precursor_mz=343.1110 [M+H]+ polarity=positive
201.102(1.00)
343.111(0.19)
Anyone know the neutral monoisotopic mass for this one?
342.1038
Formulas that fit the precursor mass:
C18H18N2O3S (-0.3 ppm), C13H21F2O6P (-1.9 ppm), C18H21ClF2S (+4.9 ppm); 44 CHNOPSFCl formulas within 5 ppm
Molecular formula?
C18H18N2O3S
Interpreted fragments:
201.102 C12H13N2O+
Which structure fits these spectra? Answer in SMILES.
Cc1c(CS(=O)(=O)c2ccccc2)c(=O)n(-c2ccccc2)n1C
Instrument:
Orbitrap ID-X
Energy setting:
NCE 15
